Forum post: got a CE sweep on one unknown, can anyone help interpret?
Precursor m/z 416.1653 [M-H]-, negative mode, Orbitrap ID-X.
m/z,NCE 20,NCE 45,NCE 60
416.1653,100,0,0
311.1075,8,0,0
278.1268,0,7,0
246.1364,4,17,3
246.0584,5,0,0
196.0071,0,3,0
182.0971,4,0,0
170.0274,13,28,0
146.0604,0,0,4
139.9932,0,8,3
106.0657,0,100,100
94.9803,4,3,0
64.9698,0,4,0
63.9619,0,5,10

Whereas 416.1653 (C21H26N3O4S-) is the most intense fragment under gentle conditions, 106.0657 (C7H8N-) prevails under harsh ones.
What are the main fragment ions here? 246.1364 C14H18N2O2-; 170.0274 C7H8NO2S-; 106.0657 C7H8N-. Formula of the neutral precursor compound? C21H27N3O4S. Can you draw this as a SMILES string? CC1CN(CCNC(=O)c2cccc(S(=O)(=O)N(C)c3ccccc3)c2)CCO1.
